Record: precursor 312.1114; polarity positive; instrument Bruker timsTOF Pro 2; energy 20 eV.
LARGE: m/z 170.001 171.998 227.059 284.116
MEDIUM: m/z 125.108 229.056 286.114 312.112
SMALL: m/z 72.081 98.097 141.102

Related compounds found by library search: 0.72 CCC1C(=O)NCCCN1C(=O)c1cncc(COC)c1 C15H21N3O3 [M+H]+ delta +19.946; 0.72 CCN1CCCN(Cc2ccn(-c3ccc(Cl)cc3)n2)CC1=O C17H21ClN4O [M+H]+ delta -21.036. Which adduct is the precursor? [M+H]+. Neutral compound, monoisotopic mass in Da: 311.1037. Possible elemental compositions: C14H18ClN3O3 (+1.5 ppm), C20H13N3O (-5.6 ppm), C14H18ClF4N (-7.3 ppm), C15H13N5O3 (+7.3 ppm), C7H14F5N5O3 (+7.9 ppm); 40 CHNOPSFCl formulas within 10 ppm. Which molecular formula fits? C14H18ClN3O3. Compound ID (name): (3S)-4-(5-chloro-6-methoxypyridine-3-carbonyl)-3-ethyl-1,4-diazepan-2-one. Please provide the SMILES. CCC1C(=O)NCCCN1C(=O)c1cnc(OC)c(Cl)c1.
